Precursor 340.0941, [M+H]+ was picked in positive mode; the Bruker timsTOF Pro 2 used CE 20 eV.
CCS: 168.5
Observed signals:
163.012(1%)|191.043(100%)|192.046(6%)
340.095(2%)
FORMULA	C12H16F3N3O3S
SMILES	CCn1cc(C(=O)N(C)C2CCS(=O)(=O)C2)c(C(F)(F)F)n1
NAME	N-(1,1-dioxo-1lambda6-thiolan-3-yl)-1-ethyl-N-methyl-3-(trifluoromethyl)-1H-pyrazole-4-carboxamide
